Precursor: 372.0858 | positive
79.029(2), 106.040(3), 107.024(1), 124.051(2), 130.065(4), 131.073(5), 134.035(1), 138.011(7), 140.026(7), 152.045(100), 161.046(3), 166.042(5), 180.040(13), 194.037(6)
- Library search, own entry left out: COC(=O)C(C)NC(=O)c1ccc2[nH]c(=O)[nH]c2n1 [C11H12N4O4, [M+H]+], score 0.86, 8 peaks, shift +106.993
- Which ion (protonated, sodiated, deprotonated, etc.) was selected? [M+H]+
- what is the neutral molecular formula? C17H14ClN5O3
- Groups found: amide, lactam, benzene ring, pyridine, imidazole, aryl chloride
- Molecular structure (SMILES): O=C(NC1CCN(c2cccc(Cl)c2)C1=O)c1ccc2[nH]c(=O)[nH]c2n1
- Instrument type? Orbitrap ID-X
- Which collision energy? NCE 60%
